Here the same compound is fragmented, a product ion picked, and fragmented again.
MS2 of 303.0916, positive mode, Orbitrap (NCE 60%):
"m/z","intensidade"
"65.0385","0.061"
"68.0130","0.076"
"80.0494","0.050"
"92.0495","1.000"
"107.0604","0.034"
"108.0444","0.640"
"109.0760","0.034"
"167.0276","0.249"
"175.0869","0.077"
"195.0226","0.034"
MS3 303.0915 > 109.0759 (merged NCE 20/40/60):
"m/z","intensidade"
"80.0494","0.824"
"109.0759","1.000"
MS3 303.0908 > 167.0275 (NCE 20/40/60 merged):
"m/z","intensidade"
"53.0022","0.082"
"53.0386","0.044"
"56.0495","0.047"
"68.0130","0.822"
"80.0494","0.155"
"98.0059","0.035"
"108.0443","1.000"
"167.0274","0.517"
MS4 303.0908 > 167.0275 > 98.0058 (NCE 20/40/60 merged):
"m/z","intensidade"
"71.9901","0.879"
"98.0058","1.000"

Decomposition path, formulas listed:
C14H15N4O2S+ -(C8H6N2O2S)-> C6H9N2+
C14H15N4O2S+ -(C7H8N2O)-> C7H7N2OS+ -(C3H3NO)-> C4H4NS+
Q: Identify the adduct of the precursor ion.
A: [M+H]+
Q: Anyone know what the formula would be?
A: C14H14N4O2S
Q: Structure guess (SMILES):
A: c1cnc2n(c1=O)C(CC(=O)NCc1cccnc1)CS2
